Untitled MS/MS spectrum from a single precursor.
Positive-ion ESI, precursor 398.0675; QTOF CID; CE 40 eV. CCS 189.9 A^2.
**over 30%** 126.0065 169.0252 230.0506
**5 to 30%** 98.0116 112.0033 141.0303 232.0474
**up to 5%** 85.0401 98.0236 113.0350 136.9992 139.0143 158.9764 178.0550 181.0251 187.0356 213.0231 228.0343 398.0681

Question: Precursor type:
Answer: [M+H]+
Question: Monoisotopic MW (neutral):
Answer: 397.0596
Question: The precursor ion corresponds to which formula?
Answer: C17H18Cl2N3O4+
Question: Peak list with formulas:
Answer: 230.0506 C11H14Cl2N+, 228.0343 C11H12Cl2N+, 169.0252 C6H5N2O4+, 141.0303 C5H5N2O3+, 112.0033 C4H2NO3+
Question: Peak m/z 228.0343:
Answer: C11H12Cl2N+
Question: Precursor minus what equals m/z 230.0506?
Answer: C6H4N2O4
Question: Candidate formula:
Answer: C17H17Cl2N3O4
Question: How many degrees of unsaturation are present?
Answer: 10
Question: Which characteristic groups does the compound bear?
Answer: amide, methoxy, benzene ring, piperidine, pyrimidine, aryl chloride
Question: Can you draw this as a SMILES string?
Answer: COc1c(C(=O)N2CCC(c3c(Cl)cccc3Cl)CC2)[nH]c(=O)[nH]c1=O
